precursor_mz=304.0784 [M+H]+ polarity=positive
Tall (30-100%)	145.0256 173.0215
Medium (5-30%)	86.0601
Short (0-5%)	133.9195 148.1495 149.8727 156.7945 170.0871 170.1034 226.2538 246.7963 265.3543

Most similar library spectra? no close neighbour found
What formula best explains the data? C13H12F3NO4
Note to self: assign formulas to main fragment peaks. 173.0215 C8H4F3O+, 145.0256 C7H4F3+, 86.0601 C4H8NO+
Structure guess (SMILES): O=C(O)C1COCCN1C(=O)c1cccc(C(F)(F)F)c1
Which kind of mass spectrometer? Bruker timsTOF Pro 2
Which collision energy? 40 eV
Collision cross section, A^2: 160.5
